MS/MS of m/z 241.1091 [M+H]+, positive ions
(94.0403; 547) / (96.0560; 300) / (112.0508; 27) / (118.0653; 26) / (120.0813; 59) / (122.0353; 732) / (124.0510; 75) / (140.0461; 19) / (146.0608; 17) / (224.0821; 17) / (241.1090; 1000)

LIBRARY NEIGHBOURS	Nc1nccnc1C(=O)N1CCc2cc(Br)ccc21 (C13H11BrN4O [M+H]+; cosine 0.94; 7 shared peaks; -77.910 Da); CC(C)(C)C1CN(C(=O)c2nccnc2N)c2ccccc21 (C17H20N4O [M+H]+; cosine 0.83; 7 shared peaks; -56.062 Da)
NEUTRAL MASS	240.1011
CANDIDATE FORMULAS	C10H13FN4O2 (-1.8 ppm), C13H12N4O (+3.0 ppm), C11H17N2O2P (-3.9 ppm), C12H16O5 (+8.5 ppm), C8H18FN2O3P (-8.7 ppm); 15 CHNOPSFCl formulas within 10 ppm
FORMULA	C13H12N4O
FRAGMENTS	122.0353 C5H4N3O+, 96.0560 C4H6N3+, 94.0403 C4H4N3+
GROUPS	amide; benzene ring
SMILES	Nc1nccnc1C(=O)N1CCc2ccccc21
INSTRUMENT	Bruker timsTOF Pro 2
COLLISION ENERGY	20 eV
CCS	156.7
